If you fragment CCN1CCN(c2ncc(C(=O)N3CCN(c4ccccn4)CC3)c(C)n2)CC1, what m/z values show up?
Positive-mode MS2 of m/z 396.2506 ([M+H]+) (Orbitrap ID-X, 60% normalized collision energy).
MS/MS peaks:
peak(72.081, 8)
peak(97.076, 4)
peak(98.096, 4)
peak(99.092, 16)
peak(107.060, 3)
peak(112.099, 25)
peak(121.040, 42)
peak(133.065, 6)
peak(134.071, 11)
peak(135.055, 4)
peak(148.087, 3)
peak(149.095, 4)
peak(150.103, 16)
peak(162.066, 77)
peak(164.082, 12)
peak(164.118, 7)
peak(176.082, 4)
peak(176.106, 6)
peak(190.098, 11)
peak(233.140, 100)
